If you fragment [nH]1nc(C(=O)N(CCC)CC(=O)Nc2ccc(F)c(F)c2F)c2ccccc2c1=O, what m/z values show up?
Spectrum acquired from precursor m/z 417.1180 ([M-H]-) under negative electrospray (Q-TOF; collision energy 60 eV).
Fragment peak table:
102.035 5
106.010 9 C6HFN-
115.041 3
129.018 5
131.037 3
134.004 6 C7HFNO-
143.019 18
144.046 3
145.041 21 C8H5N2O-
146.023 28 C6H3F3N-
154.011 100 C7H2F2NO-
171.032 9
182.030 3 C8H4F2N2O-
197.036 26 C11H5N2O2-
199.038 21
250.041 3
